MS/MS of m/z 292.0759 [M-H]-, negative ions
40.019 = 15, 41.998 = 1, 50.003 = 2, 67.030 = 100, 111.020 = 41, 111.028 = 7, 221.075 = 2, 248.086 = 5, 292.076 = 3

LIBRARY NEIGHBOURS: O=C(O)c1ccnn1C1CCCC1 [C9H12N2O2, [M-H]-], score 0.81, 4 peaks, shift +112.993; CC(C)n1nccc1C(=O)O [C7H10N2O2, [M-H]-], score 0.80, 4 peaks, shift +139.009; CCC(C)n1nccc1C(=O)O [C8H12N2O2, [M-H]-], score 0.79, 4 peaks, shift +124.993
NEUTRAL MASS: 293.0834
FORMULA: C13H15N3O3S
RDBE: 8
SMILES: CCc1ccc(C(=O)NCCn2cnc(C(=O)O)c2)s1
INSTRUMENT: Orbitrap ID-X, MSn scans merged into one pseudo-MS2
COLLISION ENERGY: stepped or merged NCE 15/20/40/60
